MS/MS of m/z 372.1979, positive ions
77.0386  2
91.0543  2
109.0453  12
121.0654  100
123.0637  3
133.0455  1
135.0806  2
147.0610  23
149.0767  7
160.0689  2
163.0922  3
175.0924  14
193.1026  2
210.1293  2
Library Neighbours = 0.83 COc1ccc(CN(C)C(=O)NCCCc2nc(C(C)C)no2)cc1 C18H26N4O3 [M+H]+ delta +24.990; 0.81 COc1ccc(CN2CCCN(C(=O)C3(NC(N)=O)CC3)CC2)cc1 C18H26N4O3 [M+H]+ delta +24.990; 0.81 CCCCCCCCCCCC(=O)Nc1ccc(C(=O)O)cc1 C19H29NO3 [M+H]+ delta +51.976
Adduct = [M+H]+
Candidate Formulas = C13H28F2N5O3P (+2.3 ppm), C22H26FNO3 (+2.6 ppm), C15H34NO5PS (+2.9 ppm), C17H29N3O4S (+7.4 ppm), C13H30ClN5O5 (-7.9 ppm); 51 CHNOPSFCl formulas within 10 ppm
Formula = C22H26FNO3
Diagnostic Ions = 109.0453 = fluorobenzyl
Name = N-{[4-(3-fluorophenyl)oxan-4-yl]methyl}-3-(4-methoxyphenyl)propanamide
Smiles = COc1ccc(CCC(=O)NCC2(c3cccc(F)c3)CCOCC2)cc1
Instrument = Bruker timsTOF Pro 2
Collision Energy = 40 eV
Ccs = 187.7
